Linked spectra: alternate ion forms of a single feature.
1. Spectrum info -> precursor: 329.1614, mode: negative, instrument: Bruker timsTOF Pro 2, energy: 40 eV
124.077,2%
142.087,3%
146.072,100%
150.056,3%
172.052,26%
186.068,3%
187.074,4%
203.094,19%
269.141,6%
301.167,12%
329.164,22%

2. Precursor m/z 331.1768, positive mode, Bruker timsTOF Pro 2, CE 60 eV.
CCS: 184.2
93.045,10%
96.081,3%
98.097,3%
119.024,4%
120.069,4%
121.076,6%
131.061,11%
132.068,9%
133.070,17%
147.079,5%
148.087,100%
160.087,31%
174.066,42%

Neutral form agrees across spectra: 330.1687 from 329.1614 as [M-H]-; 330.1695 from 331.1768 as [M+H]+.
formula	C17H22N4O3
fragments	from the [M+H]+ precursor, 174.066 C9H8N3O+, 160.087 C9H10N3+, 148.087 C8H10N3+, 131.061 C8H7N2+, 93.045 C5H5N2+
smiles	COC1CCCCN(CC(=O)Nc2ccc3nc(C)cn3c2)C1=O
